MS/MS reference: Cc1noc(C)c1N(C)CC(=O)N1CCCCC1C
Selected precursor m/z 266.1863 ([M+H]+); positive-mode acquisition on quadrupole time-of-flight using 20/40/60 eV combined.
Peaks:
139.087   100%
225.160   26%
100.076   18%
98.061   15%
126.056   15%
112.113   11%
266.187   6%
98.097   5%
126.092   3%
